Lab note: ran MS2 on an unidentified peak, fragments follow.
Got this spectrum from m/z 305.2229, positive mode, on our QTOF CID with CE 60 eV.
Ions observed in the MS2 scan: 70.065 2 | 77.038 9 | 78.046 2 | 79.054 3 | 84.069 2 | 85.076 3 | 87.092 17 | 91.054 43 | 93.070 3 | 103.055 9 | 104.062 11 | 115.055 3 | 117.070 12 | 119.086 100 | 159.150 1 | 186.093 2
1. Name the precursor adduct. [M+H]+
2. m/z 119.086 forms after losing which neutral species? C9H18N2O2
3. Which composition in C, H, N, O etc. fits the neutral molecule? C18H28N2O2
4. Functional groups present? amide; alcohol; tertiary amine; benzene ring; piperazine
5. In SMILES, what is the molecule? CCC(CO)N1CCN(C(=O)Cc2cc(C)ccc2C)CC1
